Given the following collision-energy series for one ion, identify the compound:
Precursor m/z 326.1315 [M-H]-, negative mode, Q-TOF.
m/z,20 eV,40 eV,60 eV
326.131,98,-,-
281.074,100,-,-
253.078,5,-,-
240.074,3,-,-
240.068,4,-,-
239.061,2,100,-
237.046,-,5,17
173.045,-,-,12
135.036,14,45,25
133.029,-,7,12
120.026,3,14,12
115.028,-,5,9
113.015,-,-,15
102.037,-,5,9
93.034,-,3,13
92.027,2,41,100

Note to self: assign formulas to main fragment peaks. 281.074 C16H10FN2O2-; 135.036 C7H4FN2-; 133.029 C8H5O2-; 120.026 C7H3FN-; 113.015 C7HN2-
Formula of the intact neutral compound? C18H18FN3O2
Assigned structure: CN(C)C(=O)COc1cccc(CNc2cccc(F)c2C#N)c1
